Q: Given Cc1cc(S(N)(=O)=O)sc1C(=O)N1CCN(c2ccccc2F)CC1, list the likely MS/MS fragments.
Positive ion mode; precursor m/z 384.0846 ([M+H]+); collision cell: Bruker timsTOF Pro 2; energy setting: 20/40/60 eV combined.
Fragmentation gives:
[(203.9790, 100)[C6H6NO3S2+] (384.0853, 41)[C16H19FN3O3S2+] (186.9525, 26)[C6H3O3S2+] (122.9902, 19)[C6H3OS+] (94.9953, 10)[C5H3S+] (205.9753, 10) (157.9501, 4) (138.9854, 3) (140.9470, 3) (77.0022, 3) (158.9574, 3)[C5H3O2S2+] (188.9481, 3)]
Collision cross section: 192.6
